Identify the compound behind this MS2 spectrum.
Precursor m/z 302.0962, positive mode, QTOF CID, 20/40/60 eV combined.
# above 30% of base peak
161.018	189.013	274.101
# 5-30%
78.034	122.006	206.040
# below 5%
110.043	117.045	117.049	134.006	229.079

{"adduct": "[M+H-NH3]+", "formula": "C15H18N4O2S", "smiles": "CC(C)(C)C(NC(=O)c1csc(-c2ccccn2)n1)C(N)=O"}
